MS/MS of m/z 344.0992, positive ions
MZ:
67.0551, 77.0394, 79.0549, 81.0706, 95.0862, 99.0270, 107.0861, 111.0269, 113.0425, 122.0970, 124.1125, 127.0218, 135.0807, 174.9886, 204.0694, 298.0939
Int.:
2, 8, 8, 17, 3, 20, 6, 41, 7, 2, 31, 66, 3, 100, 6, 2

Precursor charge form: [M+H]+. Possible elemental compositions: C15H21NO4S2 (+2.1 ppm), C16H14FN5OS (+4.7 ppm), C14H16F2N3O3P (+6.4 ppm), C20H19Cl2N (+7.2 ppm); 84 CHNOPSFCl formulas within 10 ppm. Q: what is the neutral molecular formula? C15H21NO4S2. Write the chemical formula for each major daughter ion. 174.9886 C6H7O2S2+, 124.1125 C8H14N+, 111.0269 C6H7S+, 99.0270 C5H7S+, 81.0706 C6H9+. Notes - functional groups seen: carboxylic acid, sulfonamide, pyrrolidine, thiophene. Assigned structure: Cc1cc(C)c(S(=O)(=O)N2C(C(=O)O)CC3CCCCC32)s1. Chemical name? 1-[(3,5-dimethylthiophen-2-yl)sulfonyl]-octahydro-1H-indole-2-carboxylic acid. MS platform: Bruker timsTOF Pro 2. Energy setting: 40 eV. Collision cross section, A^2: 169.8.
